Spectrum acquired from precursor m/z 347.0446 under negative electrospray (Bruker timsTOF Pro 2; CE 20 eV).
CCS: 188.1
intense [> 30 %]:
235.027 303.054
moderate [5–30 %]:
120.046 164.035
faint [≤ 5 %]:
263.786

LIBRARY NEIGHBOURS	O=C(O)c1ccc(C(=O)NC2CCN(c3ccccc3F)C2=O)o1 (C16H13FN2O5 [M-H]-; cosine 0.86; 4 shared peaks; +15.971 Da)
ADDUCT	[M-H]-
NEUTRAL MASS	348.0513
FORMULA	C16H13ClN2O5
FRAGMENTS	303.054 C15H12ClN2O3-; 235.027 C11H8ClN2O2-; 164.035 C8H6NO3-; 120.046 C7H6NO-
SMILES	O=C(O)c1ccc(C(=O)NC2CCN(c3ccccc3Cl)C2=O)o1
NAME	5-{[1-(2-chlorophenyl)-2-oxopyrrolidin-3-yl]carbamoyl}furan-2-carboxylic acid
